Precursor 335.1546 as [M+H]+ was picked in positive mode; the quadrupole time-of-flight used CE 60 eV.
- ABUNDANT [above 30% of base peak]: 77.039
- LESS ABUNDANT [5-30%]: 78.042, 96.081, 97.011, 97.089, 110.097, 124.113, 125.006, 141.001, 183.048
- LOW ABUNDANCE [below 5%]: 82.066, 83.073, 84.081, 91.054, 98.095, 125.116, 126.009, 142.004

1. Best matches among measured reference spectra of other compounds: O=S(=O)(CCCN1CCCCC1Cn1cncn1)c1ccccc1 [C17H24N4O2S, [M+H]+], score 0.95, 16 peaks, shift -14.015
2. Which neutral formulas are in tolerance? C13H23FN4O3S (-0.5 ppm), C14H16F2N8 (+2.2 ppm), C16H22N4O2S (+2.9 ppm), C8H18F4N8O2 (-4.7 ppm), C20H24ClFO (-7.9 ppm); 52 CHNOPSFCl formulas within 10 ppm
3. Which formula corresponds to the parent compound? C16H22N4O2S
4. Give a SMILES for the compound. C1CC(Cn2cncn2)N(CCCS(=O)(=O)c2ccccc2)C1
